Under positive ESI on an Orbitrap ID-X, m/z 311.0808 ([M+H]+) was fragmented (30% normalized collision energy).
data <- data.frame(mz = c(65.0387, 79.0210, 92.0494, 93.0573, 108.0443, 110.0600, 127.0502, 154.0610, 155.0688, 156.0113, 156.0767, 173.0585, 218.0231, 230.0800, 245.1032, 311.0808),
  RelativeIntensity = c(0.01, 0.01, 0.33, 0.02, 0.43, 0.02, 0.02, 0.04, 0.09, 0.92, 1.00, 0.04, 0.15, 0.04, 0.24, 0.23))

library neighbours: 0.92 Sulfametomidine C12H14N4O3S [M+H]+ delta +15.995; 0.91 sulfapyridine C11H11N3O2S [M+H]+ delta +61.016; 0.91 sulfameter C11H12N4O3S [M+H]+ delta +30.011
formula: C12H14N4O4S
fragments: 218.0231 C6H8N3O4S+; 156.0767 C6H10N3O2+; 156.0113 C6H6NO2S+; 155.0688 C6H9N3O2+; 92.0494 C6H6N+
class: Benzenesulfonamides
groups: methoxy; aniline nitrogen; sulfonamide; benzene ring; pyrimidine
smiles: COc1cc(NS(=O)(=O)c2ccc(N)cc2)nc(OC)n1
name: sulfadimethoxine
